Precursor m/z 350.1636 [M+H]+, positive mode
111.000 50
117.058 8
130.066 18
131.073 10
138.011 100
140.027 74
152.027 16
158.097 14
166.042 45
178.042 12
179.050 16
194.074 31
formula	C18H24ClN3O2
fragments	140.027 C7H7ClN+, 138.011 C7H5ClN+, 111.000 C6H4Cl+
smiles	Clc1ccc(N2CCC(N(C)CCN3C(=O)CCC3=O)CC2)cc1
instrument	Bruker timsTOF Pro 2
collision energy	60 eV
ccs	188.3
